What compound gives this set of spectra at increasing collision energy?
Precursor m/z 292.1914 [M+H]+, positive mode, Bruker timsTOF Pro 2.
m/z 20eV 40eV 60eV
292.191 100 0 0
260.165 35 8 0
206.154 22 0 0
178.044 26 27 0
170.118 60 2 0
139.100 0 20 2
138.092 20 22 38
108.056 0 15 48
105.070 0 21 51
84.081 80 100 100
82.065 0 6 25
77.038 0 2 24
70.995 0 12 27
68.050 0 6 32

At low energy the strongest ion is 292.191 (C17H26NO3+), but at high energy 84.081 (C5H10N+) outgrows it.
fragments: 260.165 C16H22NO2+; 206.154 C13H20NO+; 170.118 C9H16NO2+; 139.100 C8H13NO+; 138.092 C8H12NO+; 108.056 C7H8O+; 105.070 C8H9+; 84.081 C5H10N+
formula: C17H25NO3
name: 1-[4-(2,6-dimethylphenoxy)piperidin-1-yl]-3-methoxypropan-1-one
smiles: COCCC(=O)N1CCC(Oc2c(C)cccc2C)CC1
